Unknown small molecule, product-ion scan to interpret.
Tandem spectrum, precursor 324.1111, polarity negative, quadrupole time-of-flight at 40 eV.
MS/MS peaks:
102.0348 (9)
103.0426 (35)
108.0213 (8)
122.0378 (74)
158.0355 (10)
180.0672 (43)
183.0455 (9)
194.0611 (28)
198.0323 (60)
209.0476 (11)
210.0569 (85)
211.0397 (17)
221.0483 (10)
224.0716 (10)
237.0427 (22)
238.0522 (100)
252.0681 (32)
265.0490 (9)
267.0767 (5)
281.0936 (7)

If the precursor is [M-H]-, then M = 324.1111 + 1.0073 = 325.1184 Da.
Searched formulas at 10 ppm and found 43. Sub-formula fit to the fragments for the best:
C16H15N5O3 +2.7 ppm, 100%
C11H16ClN9O +5.4 ppm, 98%
C10H16N9O2P +5.9 ppm, 100%
Equal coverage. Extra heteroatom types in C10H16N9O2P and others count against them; C16H15N5O3 stands (+2.7 ppm, RDBE 12).
Interpreting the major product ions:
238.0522 C14H8NO3-, loss of C2H6N4
224.0716 C14H10NO2-, loss of C2H4N4O
210.0569 C13H8NO2-, loss of C3H6N4O
194.0611 C13H8NO-, loss of C3H6N4O2
180.0672 C9H10NO3-, loss of C7H4N4
103.0426 C7H5N-, loss of C9H9N4O3
102.0348 C7H4N-, loss of C9H10N4O3
Spectrum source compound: COc1cc(OC)cc(C(=O)Nc2cccc(-c3nnn[nH]3)c2)c1, C16H15N5O3.
